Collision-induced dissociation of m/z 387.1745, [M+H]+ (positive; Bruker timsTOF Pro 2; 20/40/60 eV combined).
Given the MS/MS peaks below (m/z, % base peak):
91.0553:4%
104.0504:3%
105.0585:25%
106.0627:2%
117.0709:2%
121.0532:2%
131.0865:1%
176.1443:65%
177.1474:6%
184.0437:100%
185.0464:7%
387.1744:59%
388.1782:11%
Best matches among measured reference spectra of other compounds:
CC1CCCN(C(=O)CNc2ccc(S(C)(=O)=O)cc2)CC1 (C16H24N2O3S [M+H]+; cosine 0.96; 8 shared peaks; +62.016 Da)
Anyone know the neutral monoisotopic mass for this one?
386.1664
Formulas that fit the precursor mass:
C14H26N8OS2 (+0.3 ppm), C11H22ClF3N10 (+0.7 ppm), C21H26N2O3S (+2.1 ppm), C18H28ClFN4S (-9.1 ppm); 100 CHNOPSFCl formulas within 10 ppm
Give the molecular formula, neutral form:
C21H26N2O3S
Assign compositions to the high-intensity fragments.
184.0437 C8H10NO2S+; 176.1443 C12H18N+; 105.0585 C7H7N+; 91.0553 C7H7+
Groups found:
amide; sulfone; aniline nitrogen; benzene ring; piperidine
What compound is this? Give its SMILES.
CS(=O)(=O)c1ccc(NCC(=O)N2CCC(Cc3ccccc3)CC2)cc1
Chemical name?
1-(4-benzylpiperidin-1-yl)-2-[(4-methanesulfonylphenyl)amino]ethan-1-one
